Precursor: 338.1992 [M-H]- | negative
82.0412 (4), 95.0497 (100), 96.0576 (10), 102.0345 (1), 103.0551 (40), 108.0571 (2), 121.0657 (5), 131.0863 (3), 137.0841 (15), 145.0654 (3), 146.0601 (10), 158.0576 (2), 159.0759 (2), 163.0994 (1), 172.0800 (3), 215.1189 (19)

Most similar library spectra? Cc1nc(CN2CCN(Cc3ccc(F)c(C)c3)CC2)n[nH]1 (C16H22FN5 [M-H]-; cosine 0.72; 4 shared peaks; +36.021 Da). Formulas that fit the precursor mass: C19H25N5O (+1.7 ppm), C19H33NS2 (+3.0 ppm), C15H31ClFN3O2 (-7.1 ppm); 22 CHNOPSFCl formulas within 10 ppm. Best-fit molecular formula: C19H25N5O. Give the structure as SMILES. Cc1nc(CN2CCN(C(=O)c3ccc(C4CCC4)cc3)CC2)n[nH]1. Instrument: Bruker timsTOF Pro 2. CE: 60 eV. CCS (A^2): 199.2.
